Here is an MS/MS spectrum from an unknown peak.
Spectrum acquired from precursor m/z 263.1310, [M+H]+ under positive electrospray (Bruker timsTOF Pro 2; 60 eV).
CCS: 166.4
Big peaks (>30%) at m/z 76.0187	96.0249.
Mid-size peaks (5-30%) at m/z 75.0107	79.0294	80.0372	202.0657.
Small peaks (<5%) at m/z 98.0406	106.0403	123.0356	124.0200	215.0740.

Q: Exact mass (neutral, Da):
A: 262.1230
Q: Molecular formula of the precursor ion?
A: C13H16FN4O+
Q: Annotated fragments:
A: 215.0740 C11H8FN4+; 96.0249 C5H3FN+; 80.0372 C4H4N2+; 79.0294 C4H3N2+; 76.0187 C5H2N+
Q: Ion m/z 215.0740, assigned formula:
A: C11H8FN4+
Q: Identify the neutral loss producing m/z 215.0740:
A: C2H8O
Q: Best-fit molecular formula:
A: C13H15FN4O
Q: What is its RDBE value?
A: 8
Q: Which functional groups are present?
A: amide, pyridine, pyrazole, aryl fluoride
Q: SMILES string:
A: CCCCc1cc(NC(=O)c2cncc(F)c2)[nH]n1
